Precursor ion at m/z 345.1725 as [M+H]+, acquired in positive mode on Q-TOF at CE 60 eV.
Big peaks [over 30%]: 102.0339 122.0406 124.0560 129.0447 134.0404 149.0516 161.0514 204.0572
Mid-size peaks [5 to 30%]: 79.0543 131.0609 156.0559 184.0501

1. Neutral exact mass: 344.1649
2. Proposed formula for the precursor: C18H22FN4O2+
3. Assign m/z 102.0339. C7H4N+
4. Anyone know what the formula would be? C18H21FN4O2
5. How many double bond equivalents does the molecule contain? 10
6. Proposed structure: c1(-n2cc(NC(=O)NC3CCCC4OCCC34)cn2)ccccc1F
7. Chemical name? 3-[1-(2-fluorophenyl)-1H-pyrazol-4-yl]-1-(octahydro-1-benzofuran-4-yl)urea
